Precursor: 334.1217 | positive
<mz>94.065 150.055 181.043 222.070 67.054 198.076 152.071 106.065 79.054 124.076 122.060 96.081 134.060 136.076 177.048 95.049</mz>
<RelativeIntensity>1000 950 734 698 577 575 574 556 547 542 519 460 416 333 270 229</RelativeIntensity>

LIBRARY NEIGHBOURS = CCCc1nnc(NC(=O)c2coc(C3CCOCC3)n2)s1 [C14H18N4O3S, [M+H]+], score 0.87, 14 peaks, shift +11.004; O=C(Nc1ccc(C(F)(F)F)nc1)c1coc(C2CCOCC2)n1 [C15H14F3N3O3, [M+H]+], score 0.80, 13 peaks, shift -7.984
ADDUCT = [M+H]+
NEUTRAL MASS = 333.1147
CANDIDATE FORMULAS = C16H19N3O3S (-0.9 ppm), C11H26Cl2N3O2P (+1.4 ppm), C10H20N7O2PS (+2.2 ppm), C9H25ClN5O2PS (-3.3 ppm), C11H22F3N3OS2 (-3.6 ppm); 34 CHNOPSFCl formulas within 5 ppm
FORMULA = C16H19N3O3S
FRAGMENTS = 222.070 C10H12N3OS+; 181.043 C8H9N2OS+; 150.055 C8H8NO2+; 94.065 C6H8N+; 67.054 C5H7+
SMILES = O=C(Nc1nc2c(s1)CCCC2)c1coc(C2CCOCC2)n1
INSTRUMENT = Orbitrap ID-X
COLLISION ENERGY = NCE 60%
